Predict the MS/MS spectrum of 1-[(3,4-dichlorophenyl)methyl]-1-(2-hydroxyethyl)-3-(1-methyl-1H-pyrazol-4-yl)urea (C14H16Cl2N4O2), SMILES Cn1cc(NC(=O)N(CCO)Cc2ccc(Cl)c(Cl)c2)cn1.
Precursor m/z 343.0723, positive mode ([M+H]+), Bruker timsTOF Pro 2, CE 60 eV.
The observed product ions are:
• 81.0454 → 13 C4H5N2+
• 82.0528 → 13 C4H6N2+
• 96.0560 → 7 C4H6N3+
• 97.0400 → 9 C4H5N2O+
• 122.9997 → 23 C7H4Cl+
• 124.0078 → 7 C7H5Cl+
• 124.0512 → 100 C5H6N3O+
• 158.9768 → 76 C7H5Cl2+
